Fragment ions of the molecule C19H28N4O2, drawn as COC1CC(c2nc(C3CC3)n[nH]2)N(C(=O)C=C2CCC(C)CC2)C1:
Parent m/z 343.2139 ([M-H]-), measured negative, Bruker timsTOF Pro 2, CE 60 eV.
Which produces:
mz,intensity,formula
207.1256,30,C10H15N4O-
175.0995,35,C9H11N4-
173.0833,28,C9H9N4-
160.0895,4,C9H10N3-
158.0726,15,C9H8N3-
149.0840,25,C7H9N4-
148.0883,100,C8H10N3-
147.0800,6,C10H11O-
134.0737,4,C7H8N3-
133.0523,84,C6H5N4-
122.0730,10,C6H8N3-
108.0568,5,C5H6N3-
